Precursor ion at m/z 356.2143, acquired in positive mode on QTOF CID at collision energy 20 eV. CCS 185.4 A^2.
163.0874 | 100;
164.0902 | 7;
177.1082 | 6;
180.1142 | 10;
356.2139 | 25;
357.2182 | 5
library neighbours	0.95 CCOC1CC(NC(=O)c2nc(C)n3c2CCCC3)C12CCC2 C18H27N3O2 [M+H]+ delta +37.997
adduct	[M+H]+
candidate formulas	C20H31ClFNO (-2.2 ppm), C21H26FN3O (+2.9 ppm), C13H30FN5O3S (+4.7 ppm), C17H35Cl2NO2 (+7.1 ppm); 32 CHNOPSFCl formulas within 10 ppm
formula	C21H26FN3O
groups	amide; benzene ring; pyrazole; aryl fluoride
smiles	CCn1nc(C(=O)NC2(C(C)(C)c3ccc(F)cc3)CC2)cc1C1CC1
name	5-cyclopropyl-1-ethyl-N-{1-[2-(4-fluorophenyl)propan-2-yl]cyclopropyl}-1H-pyrazole-3-carboxamide
